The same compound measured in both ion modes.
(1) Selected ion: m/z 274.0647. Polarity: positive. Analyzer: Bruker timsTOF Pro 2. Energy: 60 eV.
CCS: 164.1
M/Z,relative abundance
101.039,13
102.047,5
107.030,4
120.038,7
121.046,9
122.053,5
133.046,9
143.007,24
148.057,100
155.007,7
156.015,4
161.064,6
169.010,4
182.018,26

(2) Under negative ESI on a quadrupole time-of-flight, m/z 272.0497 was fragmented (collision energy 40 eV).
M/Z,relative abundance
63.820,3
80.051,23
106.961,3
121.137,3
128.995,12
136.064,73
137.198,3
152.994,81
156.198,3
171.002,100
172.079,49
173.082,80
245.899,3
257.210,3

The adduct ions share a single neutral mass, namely 273.0574 from 274.0647 as [M+H]+, 273.0570 from 272.0497 as [M-H]-.
FORMULA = C12H13ClFNO3
FRAGMENTS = from the [M-H]- precursor, 152.994 C8H3ClF-, 80.051 C5H6N-
SMILES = O=C(O)CN1CCOC(c2ccc(F)c(Cl)c2)C1
